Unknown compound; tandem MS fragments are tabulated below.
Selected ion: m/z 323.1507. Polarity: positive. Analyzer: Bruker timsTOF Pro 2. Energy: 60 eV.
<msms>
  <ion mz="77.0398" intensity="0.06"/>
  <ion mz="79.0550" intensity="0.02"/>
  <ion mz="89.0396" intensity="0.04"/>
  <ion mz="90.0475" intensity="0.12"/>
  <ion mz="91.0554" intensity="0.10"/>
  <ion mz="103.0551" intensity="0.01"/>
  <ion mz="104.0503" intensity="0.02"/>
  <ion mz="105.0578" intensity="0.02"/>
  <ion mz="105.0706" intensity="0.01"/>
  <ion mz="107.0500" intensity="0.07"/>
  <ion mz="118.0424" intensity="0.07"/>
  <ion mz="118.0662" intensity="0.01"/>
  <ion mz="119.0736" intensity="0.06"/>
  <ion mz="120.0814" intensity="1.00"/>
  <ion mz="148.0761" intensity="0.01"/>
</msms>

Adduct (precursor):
[M+H]+
Elemental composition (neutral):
C18H18N4O2
Putative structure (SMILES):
CNC(=O)c1ccc(CN(C)c2nc(-c3ccccc3)no2)cc1
